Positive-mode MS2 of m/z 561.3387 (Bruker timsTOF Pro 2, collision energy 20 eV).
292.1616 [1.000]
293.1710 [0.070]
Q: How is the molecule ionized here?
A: [2M+Na]+
Q: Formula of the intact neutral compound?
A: C13H23N3O3
Q: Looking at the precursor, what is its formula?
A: C26H46N6NaO6+
